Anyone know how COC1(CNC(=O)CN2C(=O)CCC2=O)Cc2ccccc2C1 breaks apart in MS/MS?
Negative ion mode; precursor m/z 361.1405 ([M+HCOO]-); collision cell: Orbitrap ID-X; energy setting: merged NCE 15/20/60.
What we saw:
strong (>30%): 44.9978
medium (5-30%): 41.9980 155.0457 283.1092 315.1361
weak (<5%): 137.0350
